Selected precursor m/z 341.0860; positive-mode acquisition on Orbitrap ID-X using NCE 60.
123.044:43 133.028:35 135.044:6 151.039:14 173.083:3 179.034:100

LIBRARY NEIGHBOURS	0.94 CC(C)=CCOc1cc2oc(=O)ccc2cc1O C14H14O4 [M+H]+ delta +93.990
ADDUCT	[M+H]+
FORMULA	C15H16O9
FRAGMENTS	179.034 C9H7O4+; 151.039 C8H7O3+; 135.044 C8H7O2+; 133.028 C8H5O2+
NEUTRAL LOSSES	C6H10O5 (an anhydrohexose) to 179.034
CLASS	Phenylpropanoids and polyketides / Coumarins and derivatives
GROUPS	phenol; alcohol; glycoside; benzene ring
SMILES	O=c1ccc2cc(O)c(OC3OC(CO)C(O)C(O)C3O)cc2o1
NAME	Cichoriin
MAIN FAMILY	Asteraceae
